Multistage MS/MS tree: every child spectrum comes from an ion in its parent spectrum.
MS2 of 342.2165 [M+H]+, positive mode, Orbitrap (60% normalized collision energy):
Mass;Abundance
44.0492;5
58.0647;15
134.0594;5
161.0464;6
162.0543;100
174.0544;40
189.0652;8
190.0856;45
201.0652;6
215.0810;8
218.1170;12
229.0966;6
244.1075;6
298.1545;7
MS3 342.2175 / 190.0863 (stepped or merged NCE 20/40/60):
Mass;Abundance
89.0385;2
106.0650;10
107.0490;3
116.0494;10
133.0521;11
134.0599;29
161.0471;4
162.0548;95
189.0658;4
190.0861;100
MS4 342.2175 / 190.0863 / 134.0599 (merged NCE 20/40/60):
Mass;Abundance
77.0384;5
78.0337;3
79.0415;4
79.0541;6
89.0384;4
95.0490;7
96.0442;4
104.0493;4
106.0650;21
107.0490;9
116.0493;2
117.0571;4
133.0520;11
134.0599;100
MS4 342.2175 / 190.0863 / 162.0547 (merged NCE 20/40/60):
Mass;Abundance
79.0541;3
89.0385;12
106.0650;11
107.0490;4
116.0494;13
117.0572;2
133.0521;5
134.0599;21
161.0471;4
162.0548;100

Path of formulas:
C20H28N3O2+, minus C9H16N2 gives C11H12NO2+, minus C3H4O gives C8H8NO+
C20H28N3O2+, minus C9H16N2 gives C11H12NO2+, minus C2H4 gives C9H8NO2+
From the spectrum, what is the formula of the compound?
C20H27N3O2
Q: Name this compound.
4-[(3aR,6aS)-5-methyl-octahydropyrrolo[3,4-c]pyrrol-2-yl]-6,7-diethoxyquinoline
Best-matching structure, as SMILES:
CCOc1cc2nccc(N3CC4CN(C)CC4C3)c2cc1OCC
